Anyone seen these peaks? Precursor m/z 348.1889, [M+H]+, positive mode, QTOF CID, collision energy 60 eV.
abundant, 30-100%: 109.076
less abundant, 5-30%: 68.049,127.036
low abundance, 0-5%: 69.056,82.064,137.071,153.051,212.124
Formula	C19H23F2N3O
Smiles	Cc1n[nH]c(C)c1CC(=O)N1CCC(Cc2cccc(F)c2F)CC1
Name	1-{4-[(2,3-difluorophenyl)methyl]piperidin-1-yl}-2-(3,5-dimethyl-1H-pyrazol-4-yl)ethan-1-one
